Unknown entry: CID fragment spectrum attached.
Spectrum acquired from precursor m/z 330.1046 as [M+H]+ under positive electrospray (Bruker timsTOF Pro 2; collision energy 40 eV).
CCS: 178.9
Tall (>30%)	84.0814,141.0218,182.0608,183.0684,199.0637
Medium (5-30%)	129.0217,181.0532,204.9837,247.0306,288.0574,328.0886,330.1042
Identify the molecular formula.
C14H20ClN3O2S
Annotation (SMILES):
O=S(=O)(c1cnc(N2CCCCC2)c(Cl)c1)N1CCCC1
